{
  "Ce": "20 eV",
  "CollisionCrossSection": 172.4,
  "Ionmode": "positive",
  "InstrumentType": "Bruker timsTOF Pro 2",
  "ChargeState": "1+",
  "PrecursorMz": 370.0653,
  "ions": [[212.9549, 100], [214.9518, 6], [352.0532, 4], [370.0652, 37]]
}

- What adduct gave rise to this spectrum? [M+H]+
- Monoisotopic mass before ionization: 369.0576
- From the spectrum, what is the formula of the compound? C16H20BrNO4
- SMILES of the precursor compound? COc1ccc(Br)c(C(=O)N2CCCC(CCC(=O)O)C2)c1
